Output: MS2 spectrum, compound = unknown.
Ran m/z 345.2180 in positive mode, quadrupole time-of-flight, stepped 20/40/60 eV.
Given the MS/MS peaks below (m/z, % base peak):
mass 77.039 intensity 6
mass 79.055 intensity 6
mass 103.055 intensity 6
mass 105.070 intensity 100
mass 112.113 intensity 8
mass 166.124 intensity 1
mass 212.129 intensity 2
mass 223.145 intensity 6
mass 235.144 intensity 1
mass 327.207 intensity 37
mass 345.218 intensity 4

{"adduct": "[M+H]+", "neutral_mass": "344.2100", "precursor_ion": "C20H29N2O3+", "fragments": "327.207 C20H27N2O2+; 112.113 C7H14N+; 105.070 C8H9+", "neutral_losses": "H2O (water) to 327.207", "diagnostic_ions": "77.039 = phenyl", "formula": "C20H28N2O3", "rdbe": "8", "groups": "amide; lactam; alcohol; benzene ring", "smiles": "Cc1ccc(CN2CC(C(=O)N(CC(C)(C)O)C3CC3)CC2=O)cc1"}
